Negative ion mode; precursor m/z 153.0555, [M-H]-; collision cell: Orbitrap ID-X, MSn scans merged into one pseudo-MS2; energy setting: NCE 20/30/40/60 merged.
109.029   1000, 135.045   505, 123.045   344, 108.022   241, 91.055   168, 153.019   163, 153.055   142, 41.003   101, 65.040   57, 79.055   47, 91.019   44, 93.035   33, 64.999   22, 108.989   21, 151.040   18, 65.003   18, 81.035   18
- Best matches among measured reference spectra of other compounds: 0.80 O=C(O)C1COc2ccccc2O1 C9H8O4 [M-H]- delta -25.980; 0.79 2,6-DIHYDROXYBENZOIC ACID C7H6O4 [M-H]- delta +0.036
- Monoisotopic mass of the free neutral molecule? 154.0630
- Formula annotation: C8H10O3
